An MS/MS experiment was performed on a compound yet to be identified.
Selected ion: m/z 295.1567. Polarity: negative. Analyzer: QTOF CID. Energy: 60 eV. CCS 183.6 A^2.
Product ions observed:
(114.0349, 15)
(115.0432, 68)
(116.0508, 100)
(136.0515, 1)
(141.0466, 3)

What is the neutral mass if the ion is [M-H]-? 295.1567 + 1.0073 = 296.1640 Da.
Even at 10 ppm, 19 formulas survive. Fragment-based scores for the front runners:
C17H20N4O +0.9 ppm, 100%
C14H21FN4O2 -3.0 ppm, 98%
C10H17FN10 +6.1 ppm, 100%
Peak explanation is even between C17H20N4O and C10H17FN10. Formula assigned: C17H20N4O (+0.9 ppm, RDBE 10).
Assign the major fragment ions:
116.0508 C8H6N-, loss of C9H13N3O
115.0432 C8H5N-, loss of C9H14N3O
114.0349 C8H4N-, loss of C9H15N3O
Matched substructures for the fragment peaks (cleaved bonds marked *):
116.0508 *c1ccc2[nH]ccc2c1
115.0432 *c1ccc2[nH]ccc2c1
114.0349 *c1ccc2[nH]ccc2c1
ID: c1cc2cc(C(=O)Nc3c(C)nn(C(C)C)c3C)ccc2[nH]1  FORMULA: C17H20N4O
